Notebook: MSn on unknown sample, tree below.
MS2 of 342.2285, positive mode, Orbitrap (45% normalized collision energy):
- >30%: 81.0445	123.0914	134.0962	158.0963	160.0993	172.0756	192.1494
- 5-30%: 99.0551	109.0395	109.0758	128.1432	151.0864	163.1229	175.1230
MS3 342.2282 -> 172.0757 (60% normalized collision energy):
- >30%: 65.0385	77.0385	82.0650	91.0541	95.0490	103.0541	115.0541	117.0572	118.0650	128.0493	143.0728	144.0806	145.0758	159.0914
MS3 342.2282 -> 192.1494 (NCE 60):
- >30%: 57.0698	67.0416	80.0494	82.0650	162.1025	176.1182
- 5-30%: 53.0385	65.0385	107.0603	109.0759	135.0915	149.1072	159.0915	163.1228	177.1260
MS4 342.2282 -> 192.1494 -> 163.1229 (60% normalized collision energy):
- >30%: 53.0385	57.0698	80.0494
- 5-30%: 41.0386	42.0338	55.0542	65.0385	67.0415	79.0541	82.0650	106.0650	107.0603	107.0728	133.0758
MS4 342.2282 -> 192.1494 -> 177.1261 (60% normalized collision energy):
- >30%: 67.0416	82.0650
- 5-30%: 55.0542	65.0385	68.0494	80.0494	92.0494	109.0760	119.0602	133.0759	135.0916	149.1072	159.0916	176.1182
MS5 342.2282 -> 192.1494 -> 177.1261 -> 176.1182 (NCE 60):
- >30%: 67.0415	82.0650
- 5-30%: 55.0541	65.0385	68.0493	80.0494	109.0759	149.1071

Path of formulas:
C19H28N5O+ -(C8H10N2O)-> C11H18N3+ -(CH3N)-> C10H15N2+
C19H28N5O+ -(C8H10N2O)-> C11H18N3+ -(CH3)-> C10H15N3+ -(H)-> C10H14N3+
Which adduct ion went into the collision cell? [M+H]+
Elemental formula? C19H27N5O
What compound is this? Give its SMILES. CC(C)n1ccc(CC(=O)N2CCc3nc(C(C)(C)C)ncc3C2)n1
